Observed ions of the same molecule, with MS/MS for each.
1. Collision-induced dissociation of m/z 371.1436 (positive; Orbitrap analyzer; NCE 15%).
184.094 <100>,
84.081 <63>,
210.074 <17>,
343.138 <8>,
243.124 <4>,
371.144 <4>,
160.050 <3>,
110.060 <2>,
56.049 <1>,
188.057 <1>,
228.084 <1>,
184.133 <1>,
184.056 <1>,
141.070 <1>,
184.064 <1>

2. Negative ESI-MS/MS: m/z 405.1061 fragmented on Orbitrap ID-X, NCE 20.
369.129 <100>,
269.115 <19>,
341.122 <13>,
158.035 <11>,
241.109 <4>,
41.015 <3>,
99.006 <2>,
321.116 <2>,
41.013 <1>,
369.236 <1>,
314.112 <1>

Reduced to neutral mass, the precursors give 370.1363 from 371.1436 as [M+H]+, 370.1367 from 405.1061 as [M+Cl]-.
{"formula": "C15H17F3N6O2", "fragments": "from the [M+H]+ precursor, 210.074 C8H11F3NO2+; 184.094 C7H13F3NO+; 84.081 C5H10N+", "smiles": "c1(NC(=O)N2CCCC(OCC(F)(F)F)C2)ccc(-n2cnnn2)cc1"}
